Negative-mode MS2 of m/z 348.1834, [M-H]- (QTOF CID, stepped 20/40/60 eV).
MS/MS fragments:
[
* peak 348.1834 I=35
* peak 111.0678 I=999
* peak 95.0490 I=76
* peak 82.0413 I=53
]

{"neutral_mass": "349.1903", "precursor_ion": "C20H22N5O-", "fragments": "111.0678 C4H7N4-; 82.0413 C3H4N3-", "formula": "C20H23N5O", "rdbe": "12", "groups": "urea, benzene ring", "smiles": "c1(C)cccc(C(NC(=O)NCc2nc(C)n[nH]2)c2cccc(C)c2)c1", "name": "1-[bis(3-methylphenyl)methyl]-3-[(3-methyl-1H-1,2,4-triazol-5-yl)methyl]urea"}
